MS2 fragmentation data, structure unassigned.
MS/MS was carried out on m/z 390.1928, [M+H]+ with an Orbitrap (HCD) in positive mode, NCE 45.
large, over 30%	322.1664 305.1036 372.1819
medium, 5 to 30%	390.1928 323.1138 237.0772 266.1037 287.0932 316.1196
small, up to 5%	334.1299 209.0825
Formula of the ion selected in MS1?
C22H24N5O2+
Calculated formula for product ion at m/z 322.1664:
C18H20N5O+
Empirical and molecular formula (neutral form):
C22H23N5O2
Best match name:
Solcitinib
Structural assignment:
CC1(C)CN(C(=O)c2ccc(-c3cccc4nc(NC(=O)C5CC5)nn34)cc2)C1
